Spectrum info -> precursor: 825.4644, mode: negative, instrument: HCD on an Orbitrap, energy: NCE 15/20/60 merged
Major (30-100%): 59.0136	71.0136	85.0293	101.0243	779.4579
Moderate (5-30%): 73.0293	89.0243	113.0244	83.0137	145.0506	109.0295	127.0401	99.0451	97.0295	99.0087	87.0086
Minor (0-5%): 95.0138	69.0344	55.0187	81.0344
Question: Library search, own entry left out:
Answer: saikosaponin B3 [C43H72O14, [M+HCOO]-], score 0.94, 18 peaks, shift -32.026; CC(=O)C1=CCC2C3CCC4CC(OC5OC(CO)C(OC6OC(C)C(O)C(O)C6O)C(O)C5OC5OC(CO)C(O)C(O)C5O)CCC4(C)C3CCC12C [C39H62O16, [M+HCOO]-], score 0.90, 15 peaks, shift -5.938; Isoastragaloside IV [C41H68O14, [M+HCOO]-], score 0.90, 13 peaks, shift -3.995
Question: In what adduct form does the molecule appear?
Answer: [M+HCOO]-
Question: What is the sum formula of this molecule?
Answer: C42H68O13
Question: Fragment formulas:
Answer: 85.0293 C4H5O2-; 71.0136 C3H3O2-; 59.0136 C2H3O2-
Question: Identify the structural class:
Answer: Prenol lipids
Question: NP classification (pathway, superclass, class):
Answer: Terpenoids / Triterpenoids / Oleanane triterpenoids
Question: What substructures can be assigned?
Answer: alcohol; glycoside
Question: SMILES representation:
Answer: CC1OC(OC2CCC3(C)C(CCC4(C)C3C=CC3=C5CC(C)(C)CCC5(CO)C(O)CC34C)C2(C)CO)C(O)C(OC2OC(CO)C(O)C(O)C2O)C1O
Question: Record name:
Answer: saikosaponin B
Question: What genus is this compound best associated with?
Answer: Bupleurum
